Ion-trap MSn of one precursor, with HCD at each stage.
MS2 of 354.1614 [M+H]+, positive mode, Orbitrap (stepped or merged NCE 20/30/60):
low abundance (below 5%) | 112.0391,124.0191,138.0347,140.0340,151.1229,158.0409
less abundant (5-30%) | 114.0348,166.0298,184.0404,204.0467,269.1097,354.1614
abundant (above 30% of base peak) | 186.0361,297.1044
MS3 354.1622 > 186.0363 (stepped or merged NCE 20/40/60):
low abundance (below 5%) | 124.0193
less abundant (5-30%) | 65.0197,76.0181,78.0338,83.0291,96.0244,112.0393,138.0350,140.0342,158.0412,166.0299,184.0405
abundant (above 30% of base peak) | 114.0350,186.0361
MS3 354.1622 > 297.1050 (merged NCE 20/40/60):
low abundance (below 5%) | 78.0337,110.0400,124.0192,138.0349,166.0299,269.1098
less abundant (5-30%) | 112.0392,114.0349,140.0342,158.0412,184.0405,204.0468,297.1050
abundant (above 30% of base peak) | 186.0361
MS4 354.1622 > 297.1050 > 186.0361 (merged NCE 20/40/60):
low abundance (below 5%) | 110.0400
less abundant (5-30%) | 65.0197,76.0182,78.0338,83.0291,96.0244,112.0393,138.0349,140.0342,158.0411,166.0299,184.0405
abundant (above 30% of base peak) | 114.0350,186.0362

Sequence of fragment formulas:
C17H22F2N3O3+ -(C9H16N2O)-> C8H6F2NO2+
C17H22F2N3O3+ -(C3H7N)-> C14H15F2N2O3+ -(C6H9NO)-> C8H6F2NO2+
1. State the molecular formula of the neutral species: C17H21F2N3O3
2. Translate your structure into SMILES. O=C(NC1CC1)C1CCCN(C(=O)c2cccnc2OCC(F)F)C1
